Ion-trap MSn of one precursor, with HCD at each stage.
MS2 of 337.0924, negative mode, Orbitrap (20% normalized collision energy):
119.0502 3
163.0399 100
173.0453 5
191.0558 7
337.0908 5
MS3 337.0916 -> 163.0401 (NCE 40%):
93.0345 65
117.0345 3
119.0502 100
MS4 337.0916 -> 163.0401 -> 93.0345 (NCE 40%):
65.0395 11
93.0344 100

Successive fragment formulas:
C16H17O8- -(C7H10O5)-> C9H7O3- -(C3H2O2)-> C6H5O-
Name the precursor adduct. [M-H]-. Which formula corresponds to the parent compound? C16H18O8. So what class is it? Organooxygen compounds / Alcohols and polyols. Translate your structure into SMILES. O=C(C=Cc1ccc(O)cc1)OC1CC(O)(C(=O)O)CC(O)C1O. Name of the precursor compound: 3-p-coumaroylquinic acid.
